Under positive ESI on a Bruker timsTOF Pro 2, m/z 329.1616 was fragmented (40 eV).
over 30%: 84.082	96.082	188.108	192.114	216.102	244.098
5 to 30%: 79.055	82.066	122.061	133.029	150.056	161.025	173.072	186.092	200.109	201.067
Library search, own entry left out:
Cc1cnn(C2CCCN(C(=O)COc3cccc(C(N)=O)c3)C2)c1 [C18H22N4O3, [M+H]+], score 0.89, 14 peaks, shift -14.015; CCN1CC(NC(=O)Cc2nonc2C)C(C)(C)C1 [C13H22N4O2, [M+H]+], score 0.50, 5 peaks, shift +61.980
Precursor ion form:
[M+H]+
What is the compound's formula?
C17H20N4O3
Diagnostic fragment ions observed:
84.082 = tetrahydropyridinium (piperidine type)
Does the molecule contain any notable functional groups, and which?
amide, benzene ring, piperidine, pyrazole
Top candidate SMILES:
NC(=O)c1cccc(OCC(=O)N2CCCC(n3cccn3)C2)c1
